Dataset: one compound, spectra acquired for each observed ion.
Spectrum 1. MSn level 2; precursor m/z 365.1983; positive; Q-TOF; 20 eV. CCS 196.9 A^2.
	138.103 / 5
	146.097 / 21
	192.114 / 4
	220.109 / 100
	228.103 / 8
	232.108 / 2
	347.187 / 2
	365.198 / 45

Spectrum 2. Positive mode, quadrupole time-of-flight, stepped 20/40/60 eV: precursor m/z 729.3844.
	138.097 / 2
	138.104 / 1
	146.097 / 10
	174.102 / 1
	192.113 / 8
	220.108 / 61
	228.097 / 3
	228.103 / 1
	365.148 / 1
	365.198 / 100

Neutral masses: 364.1910 from 365.1983 as [M+H]+; 364.1886 from 729.3844 as [2M+H]+.
Neutral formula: C21H24N4O2
Annotate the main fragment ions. from the [M+H]+ precursor, 228.103 C14H14NO2+; 220.109 C11H14N3O2+; 192.114 C10H14N3O+; 146.097 C10H12N+; 138.103 C7H12N3+
Structure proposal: Cc1c(C2CC2)n[nH]c1NC(=O)C1CC(=O)N(c2ccc3c(c2)CCC3)C1
Chemical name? N-(3-cyclopropyl-4-methyl-1H-pyrazol-5-yl)-1-(2,3-dihydro-1H-inden-5-yl)-5-oxopyrrolidine-3-carboxamide
